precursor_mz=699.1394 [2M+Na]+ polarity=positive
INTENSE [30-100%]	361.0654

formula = C15H18N2O3S2
fragments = 361.0654 C15H18N2NaO3S2+
instrument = Bruker timsTOF Pro 2
collision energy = 20 eV
ccs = 258.1
